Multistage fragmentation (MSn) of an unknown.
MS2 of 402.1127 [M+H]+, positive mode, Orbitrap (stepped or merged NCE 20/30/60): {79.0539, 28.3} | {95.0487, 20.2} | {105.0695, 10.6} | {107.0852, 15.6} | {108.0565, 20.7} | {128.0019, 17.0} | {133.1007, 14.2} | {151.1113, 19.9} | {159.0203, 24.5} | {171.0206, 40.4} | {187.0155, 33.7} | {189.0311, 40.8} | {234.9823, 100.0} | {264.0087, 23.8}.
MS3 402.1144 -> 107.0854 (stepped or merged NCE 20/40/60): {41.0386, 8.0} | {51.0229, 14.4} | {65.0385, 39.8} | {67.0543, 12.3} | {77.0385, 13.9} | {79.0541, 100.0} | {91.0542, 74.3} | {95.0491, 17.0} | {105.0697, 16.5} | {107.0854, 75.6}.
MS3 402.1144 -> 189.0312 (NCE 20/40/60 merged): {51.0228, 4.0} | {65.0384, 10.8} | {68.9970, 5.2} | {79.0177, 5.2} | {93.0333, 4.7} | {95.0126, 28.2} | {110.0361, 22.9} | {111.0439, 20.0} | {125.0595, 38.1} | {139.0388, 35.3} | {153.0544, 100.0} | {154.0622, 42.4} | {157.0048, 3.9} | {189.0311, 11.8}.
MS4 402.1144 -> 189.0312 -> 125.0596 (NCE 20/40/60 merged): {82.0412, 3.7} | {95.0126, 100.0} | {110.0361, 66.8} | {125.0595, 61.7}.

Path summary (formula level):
C18H25ClNO5S+ -(C10H14ClNO5S)-> C8H11+
1. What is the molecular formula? C18H24ClNO5S
2. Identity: 2-(2-chloro-4,5-dimethoxybenzenesulfonyl)-1-cyclopropyl-7-oxa-2-azaspiro[3.5]nonane
3. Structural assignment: COc1cc(Cl)c(S(=O)(=O)N2CC3(CCOCC3)C2C2CC2)cc1OC
